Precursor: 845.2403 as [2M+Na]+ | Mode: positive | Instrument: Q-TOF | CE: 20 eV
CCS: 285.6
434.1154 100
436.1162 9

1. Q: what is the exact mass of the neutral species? 411.1253
2. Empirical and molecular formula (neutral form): C21H21N3O4S
